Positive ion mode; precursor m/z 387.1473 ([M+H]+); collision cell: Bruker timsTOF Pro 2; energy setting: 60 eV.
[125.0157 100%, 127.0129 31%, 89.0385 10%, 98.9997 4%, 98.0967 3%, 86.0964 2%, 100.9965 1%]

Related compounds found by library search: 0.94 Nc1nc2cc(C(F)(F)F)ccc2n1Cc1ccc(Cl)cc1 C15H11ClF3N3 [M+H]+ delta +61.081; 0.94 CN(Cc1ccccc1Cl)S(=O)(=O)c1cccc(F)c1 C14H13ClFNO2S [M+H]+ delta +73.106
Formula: C21H23ClN2O3
Groups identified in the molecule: amide; benzene ring; piperidine; aryl chloride
Report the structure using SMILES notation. O=C(COc1ccccc1C(=O)N1CCCCC1)NCc1cccc(Cl)c1
